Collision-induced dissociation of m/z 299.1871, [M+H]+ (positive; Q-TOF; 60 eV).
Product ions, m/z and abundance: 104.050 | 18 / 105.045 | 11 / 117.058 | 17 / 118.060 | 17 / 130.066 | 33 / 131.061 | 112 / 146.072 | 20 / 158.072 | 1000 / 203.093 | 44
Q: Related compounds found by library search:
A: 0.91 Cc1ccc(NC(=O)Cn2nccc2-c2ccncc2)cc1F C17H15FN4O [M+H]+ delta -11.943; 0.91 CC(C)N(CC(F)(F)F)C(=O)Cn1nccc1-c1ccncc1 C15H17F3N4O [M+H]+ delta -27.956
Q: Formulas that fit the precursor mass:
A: C17H22N4O (+1.6 ppm), C17H30S2 (+3.1 ppm), C15H27N2O2P (-4.0 ppm), C14H26N4OS (-9.8 ppm); 18 CHNOPSFCl formulas within 10 ppm
Q: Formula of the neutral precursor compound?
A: C17H22N4O
Q: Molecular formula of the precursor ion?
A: C17H23N4O+
Q: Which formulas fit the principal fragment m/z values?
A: 203.093 C10H11N4O+, 158.072 C9H8N3+
Q: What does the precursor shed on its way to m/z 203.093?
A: C7H12
Q: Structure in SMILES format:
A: CC1CCC(NC(=O)Cn2nccc2-c2cccnc2)CC1
